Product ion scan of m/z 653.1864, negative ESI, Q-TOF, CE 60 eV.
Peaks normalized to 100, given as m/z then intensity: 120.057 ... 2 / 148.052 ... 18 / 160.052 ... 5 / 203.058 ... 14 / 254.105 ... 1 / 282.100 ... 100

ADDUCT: [2M-H]-
FORMULA: C15H13N5O4
PRECURSOR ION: C30H25N10O8-
FRAGMENTS: 282.100 C14H12N5O2-; 203.058 C9H7N4O2-; 160.052 C8H6N3O-; 148.052 C7H6N3O-
SMILES: O=C(O)c1cccc(C(=O)NCCc2nnc(-c3ccco3)[nH]2)n1
